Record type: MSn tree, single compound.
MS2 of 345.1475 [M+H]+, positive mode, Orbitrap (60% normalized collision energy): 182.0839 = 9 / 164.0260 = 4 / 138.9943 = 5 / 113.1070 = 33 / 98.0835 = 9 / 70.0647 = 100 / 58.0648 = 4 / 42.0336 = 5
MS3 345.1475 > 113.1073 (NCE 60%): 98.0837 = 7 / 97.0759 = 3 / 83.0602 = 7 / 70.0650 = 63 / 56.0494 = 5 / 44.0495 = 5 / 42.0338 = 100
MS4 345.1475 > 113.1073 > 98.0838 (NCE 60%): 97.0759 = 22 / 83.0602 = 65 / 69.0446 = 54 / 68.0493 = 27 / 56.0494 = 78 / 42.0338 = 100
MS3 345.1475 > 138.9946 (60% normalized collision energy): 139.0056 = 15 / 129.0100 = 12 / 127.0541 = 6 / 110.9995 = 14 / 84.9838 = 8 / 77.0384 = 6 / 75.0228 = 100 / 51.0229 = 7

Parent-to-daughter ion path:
C18H22ClN4O+ -(C12H9ClN2O)-> C6H13N2+ -(CH3)-> C5H10N2+
Formula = C18H21ClN4O
Smiles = CN1CCN(CC(C#N)Cc2cc(-c3ccccc3Cl)on2)CC1
